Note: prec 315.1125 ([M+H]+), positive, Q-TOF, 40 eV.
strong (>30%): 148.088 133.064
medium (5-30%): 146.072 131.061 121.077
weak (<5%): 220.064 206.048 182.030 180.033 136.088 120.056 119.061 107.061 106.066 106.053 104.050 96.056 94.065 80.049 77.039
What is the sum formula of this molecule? C15H15ClN6
Annotation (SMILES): Cc1nc(N2CCCC2c2ccc(N)nn2)c(Cl)cc1C#N
